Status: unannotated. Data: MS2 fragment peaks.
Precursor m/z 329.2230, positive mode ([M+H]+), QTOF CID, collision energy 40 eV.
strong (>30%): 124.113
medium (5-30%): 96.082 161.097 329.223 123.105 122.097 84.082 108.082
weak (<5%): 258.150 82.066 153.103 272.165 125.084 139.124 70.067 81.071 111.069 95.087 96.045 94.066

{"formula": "C20H28N2O2", "name": "N-(1-cyclopropylpiperidin-4-yl)-2-(5,6,7,8-tetrahydronaphthalen-1-yloxy)acetamide", "smiles": "C(Oc1cccc2c1CCCC2)C(=O)NC1CCN(C2CC2)CC1"}
